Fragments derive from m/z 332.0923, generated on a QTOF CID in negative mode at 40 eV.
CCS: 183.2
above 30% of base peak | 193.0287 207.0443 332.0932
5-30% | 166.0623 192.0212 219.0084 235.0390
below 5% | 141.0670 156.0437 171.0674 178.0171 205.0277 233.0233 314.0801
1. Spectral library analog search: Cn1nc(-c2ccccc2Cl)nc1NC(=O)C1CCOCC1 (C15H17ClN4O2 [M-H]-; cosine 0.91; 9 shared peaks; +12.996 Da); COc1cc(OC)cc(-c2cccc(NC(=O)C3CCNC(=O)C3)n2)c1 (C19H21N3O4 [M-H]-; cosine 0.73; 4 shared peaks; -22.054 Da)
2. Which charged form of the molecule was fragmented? [M-H]-
3. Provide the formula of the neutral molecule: C15H16ClN5O2
4. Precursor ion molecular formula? C15H15ClN5O2-
5. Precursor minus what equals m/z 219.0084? C6H11NO
6. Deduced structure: CN1C(=O)CCC1C(=O)Nc1nc(-c2ccccc2Cl)nn1C
